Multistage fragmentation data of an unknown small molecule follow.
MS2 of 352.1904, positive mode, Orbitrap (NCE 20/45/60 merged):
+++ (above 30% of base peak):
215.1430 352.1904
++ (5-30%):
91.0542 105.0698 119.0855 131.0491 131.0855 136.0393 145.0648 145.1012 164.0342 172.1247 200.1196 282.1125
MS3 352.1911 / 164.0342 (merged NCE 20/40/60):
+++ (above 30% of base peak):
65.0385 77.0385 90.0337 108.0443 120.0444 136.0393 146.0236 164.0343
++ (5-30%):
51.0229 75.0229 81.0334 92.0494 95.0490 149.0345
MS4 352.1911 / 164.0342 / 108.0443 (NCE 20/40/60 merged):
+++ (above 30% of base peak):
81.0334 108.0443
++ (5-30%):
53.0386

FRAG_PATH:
C22H26NO3+, minus C14H20 gives C8H6NO3+, minus C2O2 gives C6H6NO+
Adduct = [M+H]+
Formula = C22H25NO3
Smiles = c12ccc(C(=O)Nc3ccc(C(=O)O)cc3)cc1C(C)(C)CCC2(C)C
